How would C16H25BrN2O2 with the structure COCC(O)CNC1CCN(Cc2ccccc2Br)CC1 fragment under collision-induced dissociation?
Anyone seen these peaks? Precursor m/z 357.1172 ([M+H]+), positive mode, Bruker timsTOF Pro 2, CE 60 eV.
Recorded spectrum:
strong (>30%): 168.9651
medium (5-30%): 89.0393 90.0470
